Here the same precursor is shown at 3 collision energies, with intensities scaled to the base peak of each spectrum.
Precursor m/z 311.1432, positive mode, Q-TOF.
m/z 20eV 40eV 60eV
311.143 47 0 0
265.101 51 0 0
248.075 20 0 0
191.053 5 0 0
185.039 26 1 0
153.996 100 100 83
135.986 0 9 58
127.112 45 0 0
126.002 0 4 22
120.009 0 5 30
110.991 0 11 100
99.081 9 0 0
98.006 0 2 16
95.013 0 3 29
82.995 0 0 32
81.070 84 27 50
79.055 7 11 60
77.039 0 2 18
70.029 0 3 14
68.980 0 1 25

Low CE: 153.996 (C6H4NO2S+) most intense. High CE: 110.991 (C5H3OS+) most intense.
Q: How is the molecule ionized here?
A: [M+H]+
Q: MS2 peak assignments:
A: 265.101 C13H17N2O2S+, 248.075 C13H14NO2S+, 153.996 C6H4NO2S+, 135.986 C6H2NOS+, 127.112 C8H15O+, 126.002 C5H4NOS+, 110.991 C5H3OS+, 98.006 C4H4NS+
Q: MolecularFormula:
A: C15H22N2O3S
Q: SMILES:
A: CCOC1CC(N(C)C(=O)c2cc(C(N)=O)cs2)C1(C)C
Q: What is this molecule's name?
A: N2-(3-ethoxy-2,2-dimethylcyclobutyl)-N2-methylthiophene-2,4-dicarboxamide
